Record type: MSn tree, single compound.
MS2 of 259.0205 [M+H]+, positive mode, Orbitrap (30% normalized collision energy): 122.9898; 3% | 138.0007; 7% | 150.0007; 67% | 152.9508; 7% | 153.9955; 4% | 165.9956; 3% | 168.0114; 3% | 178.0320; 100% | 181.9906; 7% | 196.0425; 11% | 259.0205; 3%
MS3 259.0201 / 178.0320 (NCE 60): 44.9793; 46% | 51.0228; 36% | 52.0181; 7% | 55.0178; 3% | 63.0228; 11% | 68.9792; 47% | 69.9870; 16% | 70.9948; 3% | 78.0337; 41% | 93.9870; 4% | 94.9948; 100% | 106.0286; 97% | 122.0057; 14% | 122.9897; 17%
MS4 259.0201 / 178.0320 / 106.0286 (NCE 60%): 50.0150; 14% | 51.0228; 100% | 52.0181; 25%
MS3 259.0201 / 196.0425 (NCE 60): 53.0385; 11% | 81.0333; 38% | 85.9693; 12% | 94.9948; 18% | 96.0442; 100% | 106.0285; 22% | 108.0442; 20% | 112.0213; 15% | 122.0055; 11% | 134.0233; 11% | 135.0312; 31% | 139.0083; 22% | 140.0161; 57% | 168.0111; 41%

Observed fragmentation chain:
C9H11N2O3S2+, minus H3NO2S gives C9H8NOS+
- Formula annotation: C9H10N2O3S2
- In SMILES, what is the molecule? CCOc1ccc2nc(S(N)(=O)=O)sc2c1
- Which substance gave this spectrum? ethoxzolamide
